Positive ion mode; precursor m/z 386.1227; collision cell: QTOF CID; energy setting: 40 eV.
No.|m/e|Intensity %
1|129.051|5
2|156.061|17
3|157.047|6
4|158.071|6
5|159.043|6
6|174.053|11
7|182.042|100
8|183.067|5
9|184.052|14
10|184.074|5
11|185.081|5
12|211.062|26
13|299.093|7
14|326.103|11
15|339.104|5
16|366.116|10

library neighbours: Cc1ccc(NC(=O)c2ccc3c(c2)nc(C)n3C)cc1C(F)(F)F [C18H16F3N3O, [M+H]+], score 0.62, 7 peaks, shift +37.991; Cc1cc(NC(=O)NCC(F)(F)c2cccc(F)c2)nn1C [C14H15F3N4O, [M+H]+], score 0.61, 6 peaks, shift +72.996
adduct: [M+H]+
neutral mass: 385.1150
formula: C19H14F3N5O
fragments: 326.103 C19H12N5O+; 211.062 C11H7N4O+; 184.052 C10H6N3O+; 182.042 C9H6F2NO+; 156.061 C8H8F2N+
smiles: c1c(C)cc(C(F)(F)F)cc1NC(=O)c1ccc(-n2ncc(C#N)c2N)cc1
